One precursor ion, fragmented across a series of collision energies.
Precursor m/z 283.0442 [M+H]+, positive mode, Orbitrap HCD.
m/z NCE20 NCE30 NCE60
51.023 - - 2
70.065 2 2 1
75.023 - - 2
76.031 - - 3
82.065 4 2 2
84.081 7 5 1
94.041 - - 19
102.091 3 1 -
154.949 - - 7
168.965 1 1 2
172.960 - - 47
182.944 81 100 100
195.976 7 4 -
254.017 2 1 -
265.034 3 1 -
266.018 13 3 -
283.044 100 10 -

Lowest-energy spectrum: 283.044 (C12H16BrN2O+) on top. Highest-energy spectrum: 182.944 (C7H4BrO+) on top.
What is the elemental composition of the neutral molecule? C12H15BrN2O
Canonical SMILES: NCC1CCN(C(=O)c2ccc(Br)cc2)C1
